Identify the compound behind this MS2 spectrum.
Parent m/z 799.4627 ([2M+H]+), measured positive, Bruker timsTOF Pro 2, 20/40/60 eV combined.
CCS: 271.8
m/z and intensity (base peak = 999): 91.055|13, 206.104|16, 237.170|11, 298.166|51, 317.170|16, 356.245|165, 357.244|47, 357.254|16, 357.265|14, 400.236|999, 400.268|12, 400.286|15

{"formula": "C21H29N5O3", "smiles": "CC(C)(C)C(=O)N1CCC(c2n[nH]c(CNC(=O)OCc3ccccc3)n2)CC1"}
